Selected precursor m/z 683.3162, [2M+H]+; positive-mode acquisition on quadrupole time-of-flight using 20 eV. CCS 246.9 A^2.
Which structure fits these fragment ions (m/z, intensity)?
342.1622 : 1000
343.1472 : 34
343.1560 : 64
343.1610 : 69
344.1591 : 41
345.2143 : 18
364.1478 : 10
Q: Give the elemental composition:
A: C19H20FN3O2
Q: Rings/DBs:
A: 11
